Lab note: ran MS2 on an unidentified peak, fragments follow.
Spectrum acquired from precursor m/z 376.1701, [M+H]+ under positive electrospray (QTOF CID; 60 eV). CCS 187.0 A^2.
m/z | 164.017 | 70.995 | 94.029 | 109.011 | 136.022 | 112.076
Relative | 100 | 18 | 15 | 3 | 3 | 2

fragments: 164.017 C8H6NOS+
formula: C19H25N3O3S
smiles: C1CCCN1C(=O)CN(Cc1csc(-c2ccoc2)n1)CC1CCCO1
